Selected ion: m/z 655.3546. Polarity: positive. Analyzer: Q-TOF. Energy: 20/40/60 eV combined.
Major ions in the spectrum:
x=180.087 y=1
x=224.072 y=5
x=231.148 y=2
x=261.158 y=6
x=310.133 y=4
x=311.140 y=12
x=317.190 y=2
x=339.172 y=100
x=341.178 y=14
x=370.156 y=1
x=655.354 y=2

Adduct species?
[2M+Na]+
What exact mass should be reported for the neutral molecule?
316.1821
Best-fit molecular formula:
C15H28N2O3S
Which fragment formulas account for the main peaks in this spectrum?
261.158 C13H22N2NaO2+, 224.072 C9H15NNaO2S+
double_bond_equivalents:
3
Substructure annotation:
alcohol; urea; piperidine
Top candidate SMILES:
CCS(=O)C1CCCCC1NC(=O)N1CCCC(CO)C1
